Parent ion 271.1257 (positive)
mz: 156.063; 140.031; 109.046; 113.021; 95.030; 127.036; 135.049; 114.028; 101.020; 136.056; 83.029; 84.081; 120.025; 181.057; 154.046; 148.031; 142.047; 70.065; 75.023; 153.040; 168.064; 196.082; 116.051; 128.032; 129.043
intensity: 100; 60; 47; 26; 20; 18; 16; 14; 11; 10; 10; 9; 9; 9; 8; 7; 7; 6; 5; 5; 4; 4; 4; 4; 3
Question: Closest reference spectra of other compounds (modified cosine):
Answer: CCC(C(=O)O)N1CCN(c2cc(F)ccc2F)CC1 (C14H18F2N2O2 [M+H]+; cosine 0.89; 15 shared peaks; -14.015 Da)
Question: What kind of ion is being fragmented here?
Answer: [M+H]+
Question: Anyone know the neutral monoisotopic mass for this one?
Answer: 270.1180
Question: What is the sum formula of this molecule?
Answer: C13H16F2N2O2
Question: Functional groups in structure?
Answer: carboxylic acid; tertiary amine; aniline nitrogen; benzene ring; piperazine; aryl fluoride
Question: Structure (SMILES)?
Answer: CC(C(=O)O)N1CCN(c2cc(F)ccc2F)CC1
Question: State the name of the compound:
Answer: 2-[4-(2,5-difluorophenyl)piperazin-1-yl]propanoic acid
Question: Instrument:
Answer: Bruker timsTOF Pro 2
Question: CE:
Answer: 60 eV
Question: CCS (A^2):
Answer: 160.1
